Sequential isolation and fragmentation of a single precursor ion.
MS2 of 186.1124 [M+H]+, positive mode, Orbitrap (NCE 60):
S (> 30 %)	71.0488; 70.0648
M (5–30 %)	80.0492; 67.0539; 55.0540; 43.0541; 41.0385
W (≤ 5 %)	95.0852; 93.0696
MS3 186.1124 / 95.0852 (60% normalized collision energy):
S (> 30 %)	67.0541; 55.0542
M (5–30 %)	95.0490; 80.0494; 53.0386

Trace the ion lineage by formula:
C9H16NO3+, minus C2H5NO3 gives C7H11+
FORMULA	C9H15NO3
SMILES	O=C(O)C1NCCC1C1CCCO1
